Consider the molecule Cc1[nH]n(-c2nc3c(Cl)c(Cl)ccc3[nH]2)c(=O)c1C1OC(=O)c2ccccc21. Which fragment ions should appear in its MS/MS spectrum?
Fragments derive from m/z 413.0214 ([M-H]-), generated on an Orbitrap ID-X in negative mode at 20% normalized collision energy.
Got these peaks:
**>30%** 413.0202 [C19H11Cl2N4O3-]
**5-30%** 369.0303 [C18H11Cl2N4O-]
**<5%** 211.9787
